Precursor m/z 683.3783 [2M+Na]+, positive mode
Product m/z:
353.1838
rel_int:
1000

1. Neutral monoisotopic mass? 330.1943
2. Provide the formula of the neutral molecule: C19H26N2O3
3. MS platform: Bruker timsTOF Pro 2
4. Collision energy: 20 eV
5. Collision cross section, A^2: 263.4
